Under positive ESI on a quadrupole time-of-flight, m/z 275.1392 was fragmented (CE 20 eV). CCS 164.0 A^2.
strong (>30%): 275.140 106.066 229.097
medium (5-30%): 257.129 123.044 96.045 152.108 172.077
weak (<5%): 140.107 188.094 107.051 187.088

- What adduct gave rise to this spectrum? [M+H]+
- Give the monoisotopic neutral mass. 274.1317
- Formula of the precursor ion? C15H19N2O3+
- Assign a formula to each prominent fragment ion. 257.129 C15H17N2O2+, 229.097 C13H13N2O2+, 152.108 C9H14NO+, 106.066 C7H8N+, 96.045 C5H6NO+
- Ion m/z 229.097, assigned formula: C13H13N2O2+
- So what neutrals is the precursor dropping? H2O (water) to 257.129, C2H6O (ethanol) to 229.097
- So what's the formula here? C15H18N2O3
- RDB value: 8
- Does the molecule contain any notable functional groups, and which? amide; benzene ring
- Structure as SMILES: CCOCc1ccc(NC(=O)Cc2cc(C)on2)cc1
